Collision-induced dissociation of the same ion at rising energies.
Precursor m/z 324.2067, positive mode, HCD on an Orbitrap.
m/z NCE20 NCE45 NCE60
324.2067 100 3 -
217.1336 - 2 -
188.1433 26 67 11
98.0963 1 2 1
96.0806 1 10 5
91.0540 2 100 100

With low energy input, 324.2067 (C20H26N3O+) is the prominent product ion; with high energy input, 91.0540 (C7H7+) is.
Adduct: [M+H]+
Formula: C20H25N3O
Smiles: c1cccc(CN2CCC(Cn3nc(C4CC4)ccc3=O)CC2)c1
